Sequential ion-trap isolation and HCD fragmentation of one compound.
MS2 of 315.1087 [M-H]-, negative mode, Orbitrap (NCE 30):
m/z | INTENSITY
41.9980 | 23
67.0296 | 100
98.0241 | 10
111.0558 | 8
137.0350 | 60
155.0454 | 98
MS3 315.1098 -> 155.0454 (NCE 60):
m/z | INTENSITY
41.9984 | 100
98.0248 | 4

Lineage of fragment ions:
C15H15N4O4- -(C9H8N2O)-> C6H7N2O3-
- Give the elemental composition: C15H16N4O4
- Structure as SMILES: O=C(CN1C(=O)CCC1=O)NCC(c1ccco1)n1cccn1
